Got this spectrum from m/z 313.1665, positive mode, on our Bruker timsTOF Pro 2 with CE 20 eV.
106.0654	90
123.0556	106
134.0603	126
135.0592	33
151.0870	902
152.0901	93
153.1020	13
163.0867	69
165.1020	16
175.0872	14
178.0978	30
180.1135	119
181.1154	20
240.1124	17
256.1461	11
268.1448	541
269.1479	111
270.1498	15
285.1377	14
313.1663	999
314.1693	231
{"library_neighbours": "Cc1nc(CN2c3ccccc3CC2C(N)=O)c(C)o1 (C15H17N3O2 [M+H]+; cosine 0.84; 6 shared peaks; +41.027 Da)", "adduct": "[M+H]+", "formula": "C17H20N4O2", "fragments": "268.1448 C16H18N3O+; 180.1135 C9H14N3O+; 178.0978 C9H12N3O+; 163.0867 C9H11N2O+; 151.0870 C8H11N2O+; 134.0603 C8H8NO+; 123.0556 C6H7N2O+; 106.0654 C7H8N+", "groups": "amide; tertiary amine; benzene ring; pyrimidine", "smiles": "CCOc1ncnc2c1CN(C(C(N)=O)c1ccccc1)CC2"}
